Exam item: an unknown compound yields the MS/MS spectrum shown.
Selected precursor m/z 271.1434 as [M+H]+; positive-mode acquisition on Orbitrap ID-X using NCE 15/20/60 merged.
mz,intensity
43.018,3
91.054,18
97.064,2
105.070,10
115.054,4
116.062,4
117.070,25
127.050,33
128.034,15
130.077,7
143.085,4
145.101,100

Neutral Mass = 270.1368
Formula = C16H18N2O2
Smiles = C1(C)(NC(=O)c2cc(C)on2)CCCc2ccccc21
